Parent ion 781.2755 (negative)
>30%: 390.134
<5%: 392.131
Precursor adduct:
[2M-H]-
Based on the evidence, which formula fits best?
C18H22ClN5O3
Elemental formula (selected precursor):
C36H43Cl2N10O6-
Which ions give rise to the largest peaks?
390.134 C18H21ClN5O3-
Instrument:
Bruker timsTOF Pro 2
Collision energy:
20 eV
Collision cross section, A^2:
267.0
